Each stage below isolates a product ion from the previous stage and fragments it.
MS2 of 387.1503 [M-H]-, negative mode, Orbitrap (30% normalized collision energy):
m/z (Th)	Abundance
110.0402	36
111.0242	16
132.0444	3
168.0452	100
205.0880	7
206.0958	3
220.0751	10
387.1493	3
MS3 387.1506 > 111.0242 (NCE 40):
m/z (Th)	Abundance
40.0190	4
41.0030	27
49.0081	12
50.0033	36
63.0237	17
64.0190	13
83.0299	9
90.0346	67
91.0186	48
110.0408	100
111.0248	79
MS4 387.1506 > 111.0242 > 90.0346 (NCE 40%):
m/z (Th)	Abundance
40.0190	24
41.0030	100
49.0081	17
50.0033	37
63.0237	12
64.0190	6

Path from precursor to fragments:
C24H20FN2O2- -(C15H17FN2O2)-> C9H3-
FORMULA	C24H21FN2O2
SMILES	Fc1ccc(OCC(=O)NCC(c2ccccc2)c2c[nH]c3ccccc23)cc1
